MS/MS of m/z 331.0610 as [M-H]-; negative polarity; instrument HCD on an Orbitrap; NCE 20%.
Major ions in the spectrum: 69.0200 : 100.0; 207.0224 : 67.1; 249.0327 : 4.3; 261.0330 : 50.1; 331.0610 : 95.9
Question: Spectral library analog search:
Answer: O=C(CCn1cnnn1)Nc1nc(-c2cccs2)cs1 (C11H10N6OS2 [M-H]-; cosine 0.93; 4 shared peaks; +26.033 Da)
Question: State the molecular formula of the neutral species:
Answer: C13H12N6O3S
Question: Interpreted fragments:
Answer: 261.0330 C12H9N2O3S-; 249.0327 C11H9N2O3S-; 207.0224 C9H7N2O2S-; 69.0200 CHN4-
Question: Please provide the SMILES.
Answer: COC(=O)c1ccc2nc(NC(=O)CCn3cnnn3)sc2c1
